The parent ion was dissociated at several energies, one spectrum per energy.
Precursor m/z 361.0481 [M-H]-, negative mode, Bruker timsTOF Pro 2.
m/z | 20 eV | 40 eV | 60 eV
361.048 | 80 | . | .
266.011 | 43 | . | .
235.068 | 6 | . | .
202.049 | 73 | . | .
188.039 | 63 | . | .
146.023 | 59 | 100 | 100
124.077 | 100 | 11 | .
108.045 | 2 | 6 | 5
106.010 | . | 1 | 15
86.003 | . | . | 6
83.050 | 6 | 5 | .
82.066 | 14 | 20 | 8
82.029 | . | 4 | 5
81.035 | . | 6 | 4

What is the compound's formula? C14H13F3N2O4S
2D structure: Cc1cc(CS(=O)(=O)C(C)C(=O)Nc2ccc(F)c(F)c2F)no1
